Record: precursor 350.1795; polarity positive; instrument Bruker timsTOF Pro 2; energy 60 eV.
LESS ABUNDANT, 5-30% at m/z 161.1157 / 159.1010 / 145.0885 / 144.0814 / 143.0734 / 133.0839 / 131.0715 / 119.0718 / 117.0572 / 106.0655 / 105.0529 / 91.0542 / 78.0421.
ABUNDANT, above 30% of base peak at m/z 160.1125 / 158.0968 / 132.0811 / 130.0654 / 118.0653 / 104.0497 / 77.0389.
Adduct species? [M+H]+. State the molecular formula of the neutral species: C17H21F2N5O. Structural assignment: O=C(Nc1cnn(CC(F)F)c1)NC1CCCN(c2ccccc2)C1.
